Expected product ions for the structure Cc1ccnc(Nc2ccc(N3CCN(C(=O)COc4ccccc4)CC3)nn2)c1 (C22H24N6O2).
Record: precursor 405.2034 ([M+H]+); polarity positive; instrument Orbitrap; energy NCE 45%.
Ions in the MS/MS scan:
strong (>30%): 214.109 [C11H12N5+] 405.203 [C22H25N6O2+]
medium (5-30%): 170.071 [C10H8N3+] 187.098 [C10H11N4+] 226.109 [C12H12N5+] 228.124 [C12H14N5+] 271.166 [C14H19N6+] 283.166 [C15H19N6+]
